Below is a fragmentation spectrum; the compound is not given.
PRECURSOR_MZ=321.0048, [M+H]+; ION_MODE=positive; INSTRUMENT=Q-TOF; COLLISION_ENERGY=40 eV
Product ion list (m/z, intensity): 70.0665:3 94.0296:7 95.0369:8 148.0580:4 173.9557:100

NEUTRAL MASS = 319.9972
PRECURSOR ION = C11H12BrF2N2O2+
DIAGNOSTIC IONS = 70.0665 = pyrrolinium (proline/pyrrolidine immonium)
FORMULA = C11H11BrF2N2O2
SMILES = O=C(C(F)F)N1CCC(Oc2cncc(Br)c2)C1
